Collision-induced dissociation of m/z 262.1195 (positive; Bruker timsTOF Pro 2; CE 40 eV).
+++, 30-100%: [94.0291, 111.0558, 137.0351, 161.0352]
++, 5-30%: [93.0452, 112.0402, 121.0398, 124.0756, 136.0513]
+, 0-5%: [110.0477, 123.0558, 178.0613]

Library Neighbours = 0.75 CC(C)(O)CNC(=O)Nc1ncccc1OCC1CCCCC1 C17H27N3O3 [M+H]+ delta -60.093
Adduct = [M+H]+
Formula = C13H15N3O3
Rdbe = 8
Groups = amide; pyridine
Smiles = CCC(C)c1cc(C(=O)Nc2ncccc2O)on1
